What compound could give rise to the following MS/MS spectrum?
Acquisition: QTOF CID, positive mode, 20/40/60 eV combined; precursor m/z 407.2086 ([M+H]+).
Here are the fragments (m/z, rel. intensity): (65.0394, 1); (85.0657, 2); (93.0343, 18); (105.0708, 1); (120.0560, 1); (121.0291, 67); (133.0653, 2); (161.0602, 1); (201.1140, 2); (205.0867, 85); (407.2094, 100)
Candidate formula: C23H26N4O3. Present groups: amide, benzene ring, pyridine, piperidine. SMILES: c1ccn2c(C3CCN(C(=O)c4cccc(OCC5CCCO5)c4)CC3)nnc2c1.
